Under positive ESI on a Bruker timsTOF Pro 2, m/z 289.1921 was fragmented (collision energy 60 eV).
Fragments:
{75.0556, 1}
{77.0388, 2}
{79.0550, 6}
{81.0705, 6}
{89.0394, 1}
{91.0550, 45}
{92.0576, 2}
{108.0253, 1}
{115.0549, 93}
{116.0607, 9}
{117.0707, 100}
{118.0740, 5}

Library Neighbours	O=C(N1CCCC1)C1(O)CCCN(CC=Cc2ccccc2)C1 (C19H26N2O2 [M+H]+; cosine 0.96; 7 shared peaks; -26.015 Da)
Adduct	[M+H]+
Neutral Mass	288.1838
Formula	C17H24N2O2
Precursor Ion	C17H25N2O2+
Fragments	117.0707 C9H9+, 115.0549 C9H7+, 91.0550 C7H7+, 81.0705 C6H9+, 79.0550 C6H7+
Groups	alcohol, urea, benzene ring
Smiles	C1CC(NC(=O)N(C)C2CCc3ccccc32)CCC1O
Name	3-(2,3-dihydro-1H-inden-1-yl)-3-methyl-1-[(1r,4r)-4-hydroxycyclohexyl]urea
